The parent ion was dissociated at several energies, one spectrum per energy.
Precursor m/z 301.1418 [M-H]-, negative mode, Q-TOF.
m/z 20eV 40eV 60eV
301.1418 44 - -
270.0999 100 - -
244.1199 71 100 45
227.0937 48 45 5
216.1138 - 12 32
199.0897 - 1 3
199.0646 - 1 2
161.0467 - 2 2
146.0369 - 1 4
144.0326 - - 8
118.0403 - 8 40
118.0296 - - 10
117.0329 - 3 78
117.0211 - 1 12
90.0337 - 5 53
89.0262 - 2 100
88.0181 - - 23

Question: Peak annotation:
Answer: 270.0999 C13H12N5O2-; 244.1199 C12H14N5O-; 227.0937 C12H11N4O-; 118.0403 C6H4N3-; 90.0337 C6H4N-
Question: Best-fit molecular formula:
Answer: C14H18N6O2
Question: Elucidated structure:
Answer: N(C)C(=O)NC1CCN(C(=O)c2cccc3nn[nH]c23)CC1
Question: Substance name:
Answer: 1-[1-(1H-1,2,3-benzotriazole-7-carbonyl)piperidin-4-yl]-3-methylurea
